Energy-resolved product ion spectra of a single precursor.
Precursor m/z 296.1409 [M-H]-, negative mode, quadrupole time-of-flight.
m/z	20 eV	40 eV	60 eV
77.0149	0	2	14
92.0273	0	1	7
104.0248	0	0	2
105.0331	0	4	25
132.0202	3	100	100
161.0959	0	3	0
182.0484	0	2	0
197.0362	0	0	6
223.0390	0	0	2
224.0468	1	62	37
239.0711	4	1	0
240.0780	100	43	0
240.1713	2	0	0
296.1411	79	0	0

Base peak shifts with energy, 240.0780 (C13H10N3O2-) first, then 132.0202 (C6H2N3O-) at the top of the ramp.
fragments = 240.0780 C13H10N3O2-; 224.0468 C12H6N3O2-; 132.0202 C6H2N3O-; 105.0331 C7H5O-
formula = C17H19N3O2
smiles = COc1cccc(C(=O)Nc2cc(C#N)cn2C(C)(C)C)c1
